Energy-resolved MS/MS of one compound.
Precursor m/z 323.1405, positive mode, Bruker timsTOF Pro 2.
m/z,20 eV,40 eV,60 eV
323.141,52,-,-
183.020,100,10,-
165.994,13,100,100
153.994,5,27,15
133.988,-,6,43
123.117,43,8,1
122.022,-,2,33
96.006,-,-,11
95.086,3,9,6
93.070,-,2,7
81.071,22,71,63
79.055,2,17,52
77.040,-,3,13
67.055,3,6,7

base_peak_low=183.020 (C5H6F3N2S+); base_peak_high=165.994 (C5H3F3NS+)
Adduct	[M+H]+
Fragments	183.020 C5H6F3N2S+, 165.994 C5H3F3NS+, 153.994 C4H3F3NS+, 123.117 C9H15+, 81.071 C6H9+
Formula	C14H21F3N2OS
Smiles	CC(C)C(NCc1nc(C(F)(F)F)cs1)C1(CO)CCC1
